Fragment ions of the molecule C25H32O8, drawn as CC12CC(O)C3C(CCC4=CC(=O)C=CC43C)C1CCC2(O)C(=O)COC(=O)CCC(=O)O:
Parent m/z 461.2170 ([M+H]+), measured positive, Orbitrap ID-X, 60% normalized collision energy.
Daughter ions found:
#1 173.096;20 [C12H13O+]
#2 171.080;53 [C12H11O+]
#3 147.080;100 [C10H11O+]
#4 121.064;63 [C8H9O+]
#5 119.085;22 [C9H11+]
#6 101.023;64 [C4H5O3+]
#7 73.028;29 [C3H5O2+]
#8 55.018;28 [C3H3O+]
